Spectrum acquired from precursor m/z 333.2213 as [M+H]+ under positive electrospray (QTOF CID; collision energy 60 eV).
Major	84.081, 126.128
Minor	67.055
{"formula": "C16H32N2O3S", "fragments": "126.128 C8H16N+; 84.081 C5H10N+", "diagnostic_ions": "84.081 = tetrahydropyridinium (piperidine type)", "groups": "amide, sulfone, tertiary amine, piperidine", "smiles": "C1CCN(C(C)C)C(C(=O)NCC(CC)(CC)S(C)(=O)=O)C1"}
